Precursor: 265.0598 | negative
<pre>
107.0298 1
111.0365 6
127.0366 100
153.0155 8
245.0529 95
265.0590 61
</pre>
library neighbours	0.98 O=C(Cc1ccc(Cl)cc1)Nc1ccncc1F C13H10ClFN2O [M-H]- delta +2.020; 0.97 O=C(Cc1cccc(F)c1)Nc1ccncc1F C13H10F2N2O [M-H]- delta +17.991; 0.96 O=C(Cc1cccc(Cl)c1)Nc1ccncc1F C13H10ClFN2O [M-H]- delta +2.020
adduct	[M-H]-
candidate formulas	C8H15FN4OS2 (-0.2 ppm), C13H9F3N2O (+1.4 ppm), C7H11F5N2O3 (-7.2 ppm), C10H18O4S2 (+9.1 ppm), C13H15ClN2S (+9.9 ppm); 33 CHNOPSFCl formulas within 10 ppm
formula	C13H9F3N2O
smiles	O=C(Cc1ccc(F)c(F)c1)Nc1ccncc1F
instrument	Bruker timsTOF Pro 2
collision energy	20 eV
ccs	155.1
